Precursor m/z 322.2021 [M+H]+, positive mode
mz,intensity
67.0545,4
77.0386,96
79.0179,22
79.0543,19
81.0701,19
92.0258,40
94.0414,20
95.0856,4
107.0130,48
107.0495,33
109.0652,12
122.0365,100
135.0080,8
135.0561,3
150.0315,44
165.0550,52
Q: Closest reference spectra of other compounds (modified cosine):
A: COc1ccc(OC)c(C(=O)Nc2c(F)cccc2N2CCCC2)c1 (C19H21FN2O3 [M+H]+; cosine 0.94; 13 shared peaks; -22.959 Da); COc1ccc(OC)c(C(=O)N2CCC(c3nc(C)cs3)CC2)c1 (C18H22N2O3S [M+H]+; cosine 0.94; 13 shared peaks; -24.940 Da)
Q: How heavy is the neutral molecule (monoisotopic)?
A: 321.1940
Q: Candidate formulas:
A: C11H27N7O2S (+0.4 ppm), C15H28FNO5 (-1.0 ppm), C18H27NO4 (+2.5 ppm), C16H29F2NOS (+3.2 ppm), C19H28FNS (+6.8 ppm); 15 CHNOPSFCl formulas within 10 ppm
Q: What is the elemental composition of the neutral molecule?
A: C18H27NO4
Q: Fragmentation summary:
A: 165.0550 C9H9O3+, 122.0365 C7H6O2+, 77.0386 C6H5+
Q: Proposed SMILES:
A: COc1ccc(OC)c(C(=O)NC(CCO)C2CCCCC2)c1
Q: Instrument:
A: Bruker timsTOF Pro 2
Q: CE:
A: 60 eV
Q: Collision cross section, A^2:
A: 178.8
